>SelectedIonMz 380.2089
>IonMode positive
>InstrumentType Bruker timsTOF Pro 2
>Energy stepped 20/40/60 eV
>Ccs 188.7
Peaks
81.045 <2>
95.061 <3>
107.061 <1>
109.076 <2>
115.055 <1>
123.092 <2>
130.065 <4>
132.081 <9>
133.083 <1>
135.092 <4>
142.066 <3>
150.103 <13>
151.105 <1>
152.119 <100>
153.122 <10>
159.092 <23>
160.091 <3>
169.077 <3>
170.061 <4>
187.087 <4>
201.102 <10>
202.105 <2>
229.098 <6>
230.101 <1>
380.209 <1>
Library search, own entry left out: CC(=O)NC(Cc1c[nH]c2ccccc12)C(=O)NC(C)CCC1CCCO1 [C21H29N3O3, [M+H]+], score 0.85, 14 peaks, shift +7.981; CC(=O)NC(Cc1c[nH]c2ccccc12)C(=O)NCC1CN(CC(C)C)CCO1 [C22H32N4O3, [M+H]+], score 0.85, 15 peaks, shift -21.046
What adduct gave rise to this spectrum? [M+H]+
Determine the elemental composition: C21H25N5O2
What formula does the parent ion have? C21H26N5O2+
Product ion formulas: 201.102 C12H13N2O+; 159.092 C10H11N2+; 152.119 C8H14N3+; 150.103 C8H12N3+; 132.081 C9H10N+
Peaks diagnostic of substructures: 159.092 = tryptophan immonium, 130.065 = indolylmethyl (quinolinium)
Which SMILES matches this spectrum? CC(=O)NC(Cc1c[nH]c2ccccc12)C(=O)N1CCC(c2ccn[nH]2)CC1
